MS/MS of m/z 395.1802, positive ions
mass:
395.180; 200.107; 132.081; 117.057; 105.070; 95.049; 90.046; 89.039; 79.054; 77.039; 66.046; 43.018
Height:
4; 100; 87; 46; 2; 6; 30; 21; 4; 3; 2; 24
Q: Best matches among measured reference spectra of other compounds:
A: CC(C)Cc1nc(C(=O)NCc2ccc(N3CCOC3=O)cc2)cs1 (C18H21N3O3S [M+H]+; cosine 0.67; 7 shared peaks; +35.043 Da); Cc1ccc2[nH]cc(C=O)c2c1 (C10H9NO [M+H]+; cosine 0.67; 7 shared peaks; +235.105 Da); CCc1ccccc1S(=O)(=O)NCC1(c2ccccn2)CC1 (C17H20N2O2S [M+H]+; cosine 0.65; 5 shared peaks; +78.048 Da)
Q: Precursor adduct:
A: [M+H]+
Q: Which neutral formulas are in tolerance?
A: C15H31ClN6S2 (-2.8 ppm), C23H26N2O2S (+3.6 ppm), C15H27F5N2O2S (+4.0 ppm); 56 CHNOPSFCl formulas within 5 ppm
Q: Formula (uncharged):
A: C23H26N2O2S
Q: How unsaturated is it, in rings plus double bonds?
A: 12
Q: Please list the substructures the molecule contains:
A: amide, thioether, benzene ring
Q: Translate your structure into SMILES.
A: CCc1ccc(-c2nc(CSCC(=O)NCCc3ccccc3)c(C)o2)cc1
Q: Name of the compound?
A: iCRT3
Q: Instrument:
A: Orbitrap ID-X, MSn scans merged into one pseudo-MS2
Q: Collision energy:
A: stepped or merged NCE 20/30/40/60
